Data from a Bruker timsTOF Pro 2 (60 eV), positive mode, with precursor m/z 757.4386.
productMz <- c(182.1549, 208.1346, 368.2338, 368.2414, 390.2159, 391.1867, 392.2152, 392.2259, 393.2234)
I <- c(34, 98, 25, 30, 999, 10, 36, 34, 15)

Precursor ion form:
[2M+Na]+
Empirical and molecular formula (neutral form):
C22H29N3O2
Major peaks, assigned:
390.2159 C22H29N3NaO2+, 208.1346 C12H18NO2+, 182.1549 C11H20NO+
Canonical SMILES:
O=C(NCCc1cccc2[nH]ccc12)N1CC2(CCOCC2)C2CCCC21
